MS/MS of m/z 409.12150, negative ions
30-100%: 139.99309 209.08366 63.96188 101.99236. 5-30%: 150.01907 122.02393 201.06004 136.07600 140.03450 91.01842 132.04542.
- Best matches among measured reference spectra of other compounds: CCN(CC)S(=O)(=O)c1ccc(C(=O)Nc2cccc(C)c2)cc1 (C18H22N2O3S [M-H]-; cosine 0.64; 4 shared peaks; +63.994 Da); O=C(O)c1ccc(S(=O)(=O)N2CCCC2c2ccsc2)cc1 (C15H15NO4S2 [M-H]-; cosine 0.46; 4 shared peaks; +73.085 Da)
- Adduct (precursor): [M-H]-
- Formulas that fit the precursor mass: C23H15FN6O (-0.9 ppm), C10H26Cl2FN8O2P (+2.5 ppm), C22H22N2O4S (-3.1 ppm), C12H26O15 (+3.9 ppm), C18H23F4O4P (+4.3 ppm); 106 CHNOPSFCl formulas within 5 ppm
- Top-ranked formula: C22H22N2O4S
- Key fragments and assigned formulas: 139.99309 C6H4O2S-; 136.07600 C8H10NO-; 63.96188 O2S-
- Molecular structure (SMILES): COc1ccccc1N(C)S(=O)(=O)c1ccc(C(=O)NCc2ccccc2)cc1
- Instrument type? Orbitrap ID-X
- CE: NCE 60%
